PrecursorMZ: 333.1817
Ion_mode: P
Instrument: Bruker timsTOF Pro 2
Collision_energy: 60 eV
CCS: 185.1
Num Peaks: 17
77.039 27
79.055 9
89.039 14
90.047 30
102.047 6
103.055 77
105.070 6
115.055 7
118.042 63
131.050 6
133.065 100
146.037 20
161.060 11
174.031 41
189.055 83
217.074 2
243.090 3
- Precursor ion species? [M+H]+
- Formula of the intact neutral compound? C18H24N2O4
- Structural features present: amide; alcohol; methoxy; tertiary amine; benzene ring; piperazine; furan
- Suggested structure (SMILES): c1ccc(OC)c2oc(C(=O)N3CCN(CC(C)O)CC3)c(C)c12
